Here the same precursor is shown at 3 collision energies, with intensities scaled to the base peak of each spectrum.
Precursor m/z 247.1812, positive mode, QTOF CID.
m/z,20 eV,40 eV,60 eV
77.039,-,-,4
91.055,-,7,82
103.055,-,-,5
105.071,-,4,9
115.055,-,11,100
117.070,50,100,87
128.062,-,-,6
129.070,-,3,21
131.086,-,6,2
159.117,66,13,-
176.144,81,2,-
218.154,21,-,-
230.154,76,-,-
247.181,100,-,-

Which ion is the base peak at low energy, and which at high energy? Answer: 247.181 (C15H23N2O+) and 115.055 (C9H7+), respectively.
1. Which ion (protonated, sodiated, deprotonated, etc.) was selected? [M+H]+
2. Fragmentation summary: 230.154 C15H20NO+; 218.154 C14H20NO+; 176.144 C12H18N+; 159.117 C12H15+; 129.070 C10H9+; 117.070 C9H9+; 115.055 C9H7+; 91.055 C7H7+
3. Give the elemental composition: C15H22N2O
4. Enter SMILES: CCCC1c2ccccc2CCN1C(=O)CCN
5. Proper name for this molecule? 3-amino-1-(1-propyl-1,2,3,4-tetrahydroisoquinolin-2-yl)propan-1-one
